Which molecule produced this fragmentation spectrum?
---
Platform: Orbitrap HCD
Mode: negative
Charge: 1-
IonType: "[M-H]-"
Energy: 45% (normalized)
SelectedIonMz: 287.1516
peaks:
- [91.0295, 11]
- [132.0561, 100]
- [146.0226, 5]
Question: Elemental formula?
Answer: C15H20N4O2
Question: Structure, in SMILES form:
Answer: Cc1nnc2ccc(C(=O)NC3CCOC(C)(C)C3)cn12
